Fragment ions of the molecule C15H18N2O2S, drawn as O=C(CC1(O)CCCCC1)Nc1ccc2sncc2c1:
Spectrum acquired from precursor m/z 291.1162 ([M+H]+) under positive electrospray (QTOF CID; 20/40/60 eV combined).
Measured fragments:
Big peaks (> 30 %): 177.0128; 291.1178
Mid-size peaks (5–30 %): 118.0535; 122.0065; 149.0178; 151.0334; 193.0439; 273.1063
Small peaks (≤ 5 %): 81.0708; 106.0293; 117.0454; 134.0066; 135.0141; 144.0323; 175.0333
